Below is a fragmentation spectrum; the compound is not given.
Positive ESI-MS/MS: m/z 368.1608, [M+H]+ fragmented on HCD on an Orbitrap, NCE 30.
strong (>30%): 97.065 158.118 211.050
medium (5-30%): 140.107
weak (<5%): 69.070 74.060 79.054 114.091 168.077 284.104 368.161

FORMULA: C20H21N3O4
SMILES: O=C(c1cn[nH]c1-c1cc2ccccc2o1)N1CCOC2(CCCOC2)C1
